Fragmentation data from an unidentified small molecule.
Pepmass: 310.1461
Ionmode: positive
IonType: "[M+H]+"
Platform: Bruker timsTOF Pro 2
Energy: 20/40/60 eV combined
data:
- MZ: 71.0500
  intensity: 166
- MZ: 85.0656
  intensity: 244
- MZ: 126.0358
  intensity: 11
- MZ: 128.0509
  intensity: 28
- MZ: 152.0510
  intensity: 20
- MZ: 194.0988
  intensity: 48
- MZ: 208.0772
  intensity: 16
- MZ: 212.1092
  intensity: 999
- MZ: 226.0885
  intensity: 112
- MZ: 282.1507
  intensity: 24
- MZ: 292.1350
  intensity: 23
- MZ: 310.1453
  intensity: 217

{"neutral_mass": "309.1376", "precursor_ion": "C16H21FNO4+", "fragments": "212.1092 C11H15FNO2+; 85.0656 C5H9O+; 71.0500 C4H7O+", "formula": "C16H20FNO4", "rdbe": "7", "groups": "amide; benzene ring; aryl fluoride", "smiles": "O=C(Nc1cc(F)ccc1OCC1CCCO1)C1CCCO1"}
